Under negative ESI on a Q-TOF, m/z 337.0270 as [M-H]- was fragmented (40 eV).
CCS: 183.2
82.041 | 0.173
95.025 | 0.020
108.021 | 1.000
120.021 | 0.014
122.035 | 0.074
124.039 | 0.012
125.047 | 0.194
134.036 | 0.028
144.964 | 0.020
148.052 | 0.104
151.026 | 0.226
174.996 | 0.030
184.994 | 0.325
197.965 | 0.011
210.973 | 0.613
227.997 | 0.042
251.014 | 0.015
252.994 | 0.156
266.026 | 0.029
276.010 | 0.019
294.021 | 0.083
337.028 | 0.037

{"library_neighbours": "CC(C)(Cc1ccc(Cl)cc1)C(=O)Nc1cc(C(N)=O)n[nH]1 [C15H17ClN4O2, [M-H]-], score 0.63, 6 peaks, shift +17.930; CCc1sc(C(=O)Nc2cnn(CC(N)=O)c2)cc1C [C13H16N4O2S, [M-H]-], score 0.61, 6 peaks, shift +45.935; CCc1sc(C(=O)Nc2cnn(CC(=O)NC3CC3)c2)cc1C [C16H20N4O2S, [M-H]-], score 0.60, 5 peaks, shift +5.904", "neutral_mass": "338.0337", "candidate_formulas": "C14H12Cl2N4O2 (+1.6 ppm), C9H12ClFN6O3S (-6.3 ppm), C10H12FN2O8P (+8.1 ppm); 129 CHNOPSFCl formulas within 10 ppm", "formula": "C14H12Cl2N4O2", "fragments": "210.973 C10H5Cl2O-; 184.994 C9H7Cl2-; 151.026 C5H3N4O2-; 125.047 C4H5N4O-; 108.021 C4H2N3O-", "smiles": "NC(=O)c1cc(NC(=O)C2CC2c2cc(Cl)cc(Cl)c2)[nH]n1"}
